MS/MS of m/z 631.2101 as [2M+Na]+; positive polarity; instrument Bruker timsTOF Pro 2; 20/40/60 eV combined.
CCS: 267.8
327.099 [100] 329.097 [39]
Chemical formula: C15H17ClN4O
Equivalents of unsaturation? 9
